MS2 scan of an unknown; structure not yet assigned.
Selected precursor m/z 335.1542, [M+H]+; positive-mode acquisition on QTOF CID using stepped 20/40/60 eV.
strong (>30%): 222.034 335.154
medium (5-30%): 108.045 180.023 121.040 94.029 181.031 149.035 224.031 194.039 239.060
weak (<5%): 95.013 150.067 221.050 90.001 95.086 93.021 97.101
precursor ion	C16H23N4O2S+
fragments	239.060 C9H11N4O2S+; 222.034 C9H8N3O2S+; 194.039 C8H8N3OS+; 180.023 C7H6N3OS+; 150.067 C7H8N3O+
formula	C16H22N4O2S
groups	amide, thioether, furan
smiles	Cn1c(SCC(=O)NC2CCCCCC2)nnc1-c1ccco1
